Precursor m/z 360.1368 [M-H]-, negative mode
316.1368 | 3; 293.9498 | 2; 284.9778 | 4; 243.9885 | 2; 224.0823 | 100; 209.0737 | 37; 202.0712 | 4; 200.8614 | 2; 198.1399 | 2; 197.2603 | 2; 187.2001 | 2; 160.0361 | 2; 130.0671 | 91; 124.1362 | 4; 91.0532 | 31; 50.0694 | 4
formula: C21H19N3O3
rdbe: 14
name: 2-(1-benzyl-1H-pyrazole-4-carbonyl)-1,2,3,4-tetrahydroisoquinoline-3-carboxylic acid
smiles: O=C(O)C1Cc2ccccc2CN1C(=O)c1cnn(Cc2ccccc2)c1
instrument: Bruker timsTOF Pro 2
collision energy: 60 eV
ccs: 208.8
